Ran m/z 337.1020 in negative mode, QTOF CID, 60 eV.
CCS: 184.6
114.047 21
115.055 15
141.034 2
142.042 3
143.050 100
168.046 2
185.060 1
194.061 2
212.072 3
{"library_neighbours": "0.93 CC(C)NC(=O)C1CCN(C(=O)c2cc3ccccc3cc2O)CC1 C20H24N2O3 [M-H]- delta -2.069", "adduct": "[M-H]-", "neutral_mass": "338.1089", "formula": "C19H18N2O2S", "fragments": "143.050 C10H7O-, 115.055 C9H7-, 114.047 C9H6-", "rdbe": "12", "smiles": "O=C(c1cc2ccccc2cc1O)N1CCC(c2nccs2)CC1"}
